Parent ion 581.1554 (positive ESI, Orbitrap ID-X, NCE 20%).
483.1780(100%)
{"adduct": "[M+H]+", "candidate_formulas": "C23H26FN6O9P (-0.3 ppm), C16H29ClF3N10O4PS (+1.6 ppm), C23H34F5O5PS2 (-4.2 ppm); 420 CHNOPSFCl formulas within 5 ppm", "formula": "C23H26FN6O9P", "fragments": "483.1780 C23H24FN6O5+", "neutral_losses": "H3O4P (phosphoric acid) to 483.1780", "class": "Benzene and substituted derivatives / Aniline and substituted anilines", "smiles": "COc1cc(Nc2ncc(F)c(Nc3ccc4c(n3)N(COP(=O)(O)O)C(=O)C(C)(C)O4)n2)cc(OC)c1OC", "name": "Fostamatinib"}
